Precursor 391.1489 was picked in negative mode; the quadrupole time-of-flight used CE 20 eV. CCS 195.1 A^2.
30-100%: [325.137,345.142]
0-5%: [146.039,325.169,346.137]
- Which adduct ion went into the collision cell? [M+HCOO]-
- Formula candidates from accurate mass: C16H21F3N2O3 (+0.8 ppm), C14H18N8O3 (+1.5 ppm), C9H24F2N8S2 (-7.6 ppm); 66 CHNOPSFCl formulas within 10 ppm
- what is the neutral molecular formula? C16H21F3N2O3
- Which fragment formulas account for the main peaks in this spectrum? 345.142 C16H20F3N2O3-, 325.137 C16H19F2N2O3-
- What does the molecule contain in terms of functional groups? amide; primary amine; benzene ring; trifluoromethyl
- Which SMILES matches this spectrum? NCC1(C(=O)NCc2ccccc2OCC(F)(F)F)CCOCC1
